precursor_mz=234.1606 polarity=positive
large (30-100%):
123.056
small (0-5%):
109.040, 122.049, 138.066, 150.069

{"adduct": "[M+H-CH3OH]+", "neutral_mass": "265.1790", "candidate_formulas": "C7H23N9S (-0.7 ppm), C14H23N3O2 (+1.9 ppm), C11H24FN3O3 (-2.4 ppm), C12H28NO3P (-4.3 ppm); 7 CHNOPSFCl formulas within 10 ppm", "formula": "C14H23N3O2", "groups": "amide, methoxy, pyrazole, long alkyl chain", "smiles": "COCc1nn(C)cc1C(=O)N1CCCCCCC1", "name": "1-[3-(methoxymethyl)-1-methyl-1H-pyrazole-4-carbonyl]azocane", "instrument": "Bruker timsTOF Pro 2", "collision_energy": "40 eV", "ccs": "150.7"}
